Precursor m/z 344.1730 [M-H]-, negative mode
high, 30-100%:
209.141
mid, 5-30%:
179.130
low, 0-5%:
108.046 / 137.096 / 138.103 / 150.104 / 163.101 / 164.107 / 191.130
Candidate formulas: C17H23N5O3 (+0.5 ppm), C14H27ClF3N3O (+2.3 ppm), C14H30ClF2N3S (-4.1 ppm), C17H28FNO3S (+8.4 ppm); 37 CHNOPSFCl formulas within 10 ppm. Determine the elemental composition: C17H23N5O3. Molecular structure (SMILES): CC(C)(C)c1n[nH]c(C2CN(C(=O)Cn3ccccc3=O)CCO2)n1. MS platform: Bruker timsTOF Pro 2. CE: 40 eV. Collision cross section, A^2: 183.0.
